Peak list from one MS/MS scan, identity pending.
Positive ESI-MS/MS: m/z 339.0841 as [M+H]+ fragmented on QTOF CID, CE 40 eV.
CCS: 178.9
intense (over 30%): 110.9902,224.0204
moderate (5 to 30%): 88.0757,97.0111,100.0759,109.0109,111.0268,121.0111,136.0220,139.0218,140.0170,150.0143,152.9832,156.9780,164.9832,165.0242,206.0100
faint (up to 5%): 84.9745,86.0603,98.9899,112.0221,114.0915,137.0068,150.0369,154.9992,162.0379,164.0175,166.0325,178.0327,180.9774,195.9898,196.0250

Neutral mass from [M+H]+: 339.0841 - 1.0073 = 338.0768 Da.
The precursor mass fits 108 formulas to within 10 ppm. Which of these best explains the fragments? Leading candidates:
C10H13F3N6O2S -1.3 ppm, 72%
C15H18N2O3S2 +2.8 ppm, 91%
C11H17F2N4O2PS -2.9 ppm, 84%
C12H17ClF2N4OS -3.4 ppm, 72%
Consensus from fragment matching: C15H18N2O3S2 (+2.8 ppm error, RDBE 8).
Subformula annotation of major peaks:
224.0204 C10H10NOS2+, loss of C5H9NO2
206.0100 C10H8NS2+, loss of C5H11NO3
165.0242 C8H7NOS+, loss of C7H12NO2S
140.0170 C6H6NOS+, loss of C9H13NO2S
139.0218 C7H7OS+, loss of C8H12N2O2S
136.0220 C7H6NS+, loss of C8H13NO3S
110.9902 C5H3OS+, loss of C10H16N2O2S
100.0759 C5H10NO+, loss of C10H9NO2S2; methylene-morpholinium
88.0757 C4H10NO+, loss of C11H9NO2S2
Give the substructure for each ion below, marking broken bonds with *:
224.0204 *C(C)SCc1cc(-c2cccs2)on1
165.0242 *Cc1cc(-c2cccs2)on1
140.0170 *c1cc(CSC(*)C)no1
88.0757 *N1CCOCC1
Our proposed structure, CC(SCc1cc(-c2cccs2)on1)C(=O)N1CCOCC1, matches the formula C15H18N2O3S2.
